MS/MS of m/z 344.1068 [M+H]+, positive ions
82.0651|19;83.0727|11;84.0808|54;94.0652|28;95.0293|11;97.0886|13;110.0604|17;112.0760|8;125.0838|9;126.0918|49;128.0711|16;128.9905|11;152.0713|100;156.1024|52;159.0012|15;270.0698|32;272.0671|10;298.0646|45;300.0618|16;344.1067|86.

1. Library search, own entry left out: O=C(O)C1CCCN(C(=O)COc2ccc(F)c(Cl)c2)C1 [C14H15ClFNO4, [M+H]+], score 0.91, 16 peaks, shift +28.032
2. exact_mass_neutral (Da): 343.0987
3. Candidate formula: C16H19ClFNO4
4. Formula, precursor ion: C16H20ClFNO4+
5. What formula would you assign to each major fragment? 156.1024 C8H14NO2+, 126.0918 C7H12NO+, 84.0808 C5H10N+
6. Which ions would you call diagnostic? 84.0808 = tetrahydropyridinium (piperidine type)
7. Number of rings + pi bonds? 7
8. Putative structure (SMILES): CCOC(=O)C1CCCN(C(=O)COc2ccc(F)cc2Cl)C1
9. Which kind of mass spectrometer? Bruker timsTOF Pro 2
10. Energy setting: 20/40/60 eV combined
11. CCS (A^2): 175.8
